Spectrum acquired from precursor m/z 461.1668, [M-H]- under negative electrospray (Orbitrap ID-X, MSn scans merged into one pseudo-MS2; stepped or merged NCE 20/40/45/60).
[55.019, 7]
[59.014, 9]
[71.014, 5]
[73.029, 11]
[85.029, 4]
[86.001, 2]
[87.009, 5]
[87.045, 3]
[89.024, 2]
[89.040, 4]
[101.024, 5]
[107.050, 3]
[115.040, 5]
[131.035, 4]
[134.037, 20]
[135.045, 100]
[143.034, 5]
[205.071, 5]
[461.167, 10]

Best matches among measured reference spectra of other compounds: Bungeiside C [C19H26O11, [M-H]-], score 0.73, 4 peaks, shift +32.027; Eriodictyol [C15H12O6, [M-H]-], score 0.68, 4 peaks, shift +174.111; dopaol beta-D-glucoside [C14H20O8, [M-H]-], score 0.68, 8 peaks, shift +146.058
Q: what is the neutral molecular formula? C20H30O12
For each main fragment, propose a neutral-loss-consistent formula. 135.045 C8H7O2-, 134.037 C8H6O2-, 73.029 C3H5O2-, 59.014 C2H3O2-, 55.019 C3H3O-
Peaks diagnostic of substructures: 59.014 = acetate or sugar cross-ring ion
Calculate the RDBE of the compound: 6
Superclass/class: Organooxygen compounds
To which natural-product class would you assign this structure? Shikimates and Phenylpropanoids; Phenylethanoids (C6-C2); Phenylethanoids
Candidate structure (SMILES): CC1OC(OCC2OC(OCCc3ccc(O)c(O)c3)C(O)C(O)C2O)C(O)C(O)C1O
Can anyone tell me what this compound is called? Forsythoside E
Family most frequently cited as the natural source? Oleaceae
